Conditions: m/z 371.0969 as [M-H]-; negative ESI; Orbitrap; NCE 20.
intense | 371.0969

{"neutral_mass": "372.1045", "formula": "C15H15F3N4O4"}
